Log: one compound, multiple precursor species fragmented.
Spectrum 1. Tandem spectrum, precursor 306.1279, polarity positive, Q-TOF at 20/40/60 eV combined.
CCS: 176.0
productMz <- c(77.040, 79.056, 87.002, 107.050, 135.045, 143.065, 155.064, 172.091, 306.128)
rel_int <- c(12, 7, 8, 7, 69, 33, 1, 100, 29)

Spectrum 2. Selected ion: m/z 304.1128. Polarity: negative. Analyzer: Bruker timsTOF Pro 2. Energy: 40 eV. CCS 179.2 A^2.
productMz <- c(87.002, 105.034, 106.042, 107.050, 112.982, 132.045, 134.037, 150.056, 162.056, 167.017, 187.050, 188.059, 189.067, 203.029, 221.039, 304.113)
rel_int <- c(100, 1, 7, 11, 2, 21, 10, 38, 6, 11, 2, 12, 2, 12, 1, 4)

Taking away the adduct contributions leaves 305.1206 from 306.1279 as [M+H]+; 305.1201 from 304.1128 as [M-H]-.
Formula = C15H19N3O2S
Fragments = from the [M-H]- precursor, 162.056 C9H8NO2-; 150.056 C8H8NO2-; 132.045 C8H6NO-; 107.050 C7H7O-; 87.002 C2H3N2S-
Smiles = Cc1cccc(C(=O)NCc2nnc(C(C)(C)C)s2)c1O
Name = N-[(5-tert-butyl-1,3,4-thiadiazol-2-yl)methyl]-2-hydroxy-3-methylbenzamide
